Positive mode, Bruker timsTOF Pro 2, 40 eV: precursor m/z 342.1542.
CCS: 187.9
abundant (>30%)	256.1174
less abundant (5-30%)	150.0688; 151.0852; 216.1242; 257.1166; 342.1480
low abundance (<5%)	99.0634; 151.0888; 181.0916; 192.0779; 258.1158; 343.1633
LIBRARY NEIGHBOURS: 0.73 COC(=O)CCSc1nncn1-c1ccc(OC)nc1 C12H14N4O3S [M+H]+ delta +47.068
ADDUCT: [M+Na]+
NEUTRAL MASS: 319.1644
FORMULA: C15H21N5O3
FRAGMENTS: 256.1174 C11H15N5NaO+, 216.1242 C11H14N5+
SMILES: CC(C)(C)c1cc(C(=O)Nc2ccn(C(C)(C)C(=O)O)n2)[nH]n1
